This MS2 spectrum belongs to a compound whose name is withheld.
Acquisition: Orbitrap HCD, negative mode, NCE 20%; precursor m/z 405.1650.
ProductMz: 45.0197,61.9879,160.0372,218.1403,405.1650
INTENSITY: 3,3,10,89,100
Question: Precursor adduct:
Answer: [M-H]-
Question: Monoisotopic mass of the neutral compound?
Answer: 406.1729
Question: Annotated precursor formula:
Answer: C19H20F3N6O-
Question: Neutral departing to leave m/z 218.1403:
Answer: C8H4F3NO
Question: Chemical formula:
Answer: C19H21F3N6O
Question: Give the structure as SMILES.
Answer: CC1CN=C2C=C(N3CCN(C(=O)Nc4ccc(C(F)(F)F)cc4)CC3)N=CN21
Question: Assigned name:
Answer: 4-{3-METHYL-2H,3H-IMIDAZO[1,2-C]PYRIMIDIN-7-YL}-N-[4-(TRIFLUOROMETHYL)PHENYL]PIPERAZINE-1-CARBOXAMIDE
